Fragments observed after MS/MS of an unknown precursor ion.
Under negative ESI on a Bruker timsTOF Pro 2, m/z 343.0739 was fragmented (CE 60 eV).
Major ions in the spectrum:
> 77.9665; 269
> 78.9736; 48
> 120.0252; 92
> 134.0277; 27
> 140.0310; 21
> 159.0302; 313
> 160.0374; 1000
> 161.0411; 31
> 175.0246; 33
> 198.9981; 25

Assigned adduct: [M-H]-. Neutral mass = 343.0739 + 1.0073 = 344.0812 Da.
Formula: C15H15F3N2O2S, +1.6 ppm, RDBE 8 (one of 110 candidates at 10 ppm).
Key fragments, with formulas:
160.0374 C7H5F3N-, loss of C8H9NO2S
77.9665 NO2S-, loss of C15H14F3N
With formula C15H15F3N2O2S, the structure that explains the spectrum is S(N)(=O)(=O)c1ccc(NCc2ccccc2C)cc1C(F)(F)F.
